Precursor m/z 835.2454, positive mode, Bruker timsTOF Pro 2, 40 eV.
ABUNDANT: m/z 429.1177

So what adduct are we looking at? [2M+Na]+
Top-ranked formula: C21H18N4O5
